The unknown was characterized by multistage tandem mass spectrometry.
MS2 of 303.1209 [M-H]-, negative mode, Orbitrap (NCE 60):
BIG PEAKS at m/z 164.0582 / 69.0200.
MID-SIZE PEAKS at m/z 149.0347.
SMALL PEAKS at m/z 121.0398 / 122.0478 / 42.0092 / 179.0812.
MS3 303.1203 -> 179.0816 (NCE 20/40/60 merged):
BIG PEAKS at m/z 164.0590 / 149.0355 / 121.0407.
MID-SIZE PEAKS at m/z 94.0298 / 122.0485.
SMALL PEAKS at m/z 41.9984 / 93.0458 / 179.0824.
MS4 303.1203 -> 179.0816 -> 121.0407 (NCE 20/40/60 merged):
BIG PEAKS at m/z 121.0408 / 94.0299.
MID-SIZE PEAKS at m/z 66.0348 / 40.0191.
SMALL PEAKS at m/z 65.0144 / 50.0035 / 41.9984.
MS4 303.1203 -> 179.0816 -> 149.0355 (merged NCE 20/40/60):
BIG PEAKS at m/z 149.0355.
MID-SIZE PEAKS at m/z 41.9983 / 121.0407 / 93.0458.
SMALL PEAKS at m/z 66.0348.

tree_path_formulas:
C13H15N6O3- -(C4H4N4O)-> C9H11N2O2- -(C3H6O)-> C6H5N2O-
C13H15N6O3- -(C4H4N4O)-> C9H11N2O2- -(C2H6)-> C7H5N2O2-
Deduce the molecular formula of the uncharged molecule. C13H16N6O3
SMILES: COc1ccc(NC(C)=O)cc1NC(=O)CCn1cnnn1
